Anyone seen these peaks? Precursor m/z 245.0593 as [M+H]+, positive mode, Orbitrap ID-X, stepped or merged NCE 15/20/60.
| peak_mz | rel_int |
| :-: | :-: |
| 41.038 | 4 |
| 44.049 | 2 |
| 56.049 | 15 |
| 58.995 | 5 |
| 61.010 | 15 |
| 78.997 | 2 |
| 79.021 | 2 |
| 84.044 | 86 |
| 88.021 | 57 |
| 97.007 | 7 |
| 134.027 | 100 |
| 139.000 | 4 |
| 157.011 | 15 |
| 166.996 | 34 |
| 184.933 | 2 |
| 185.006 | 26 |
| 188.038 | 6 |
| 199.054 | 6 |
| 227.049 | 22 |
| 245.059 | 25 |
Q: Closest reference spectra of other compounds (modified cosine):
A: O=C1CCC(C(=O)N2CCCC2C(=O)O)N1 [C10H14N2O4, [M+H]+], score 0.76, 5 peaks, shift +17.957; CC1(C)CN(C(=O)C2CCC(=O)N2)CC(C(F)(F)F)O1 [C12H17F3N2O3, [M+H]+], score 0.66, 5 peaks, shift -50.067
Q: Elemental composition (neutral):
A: C9H12N2O4S
Q: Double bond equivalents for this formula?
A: 5
Q: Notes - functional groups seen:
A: carboxylic acid; amide; lactam; thioether
Q: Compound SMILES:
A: C1CC(=O)NC1C(=O)N1CSCC1C(=O)O
Q: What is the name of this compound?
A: Pidotimod
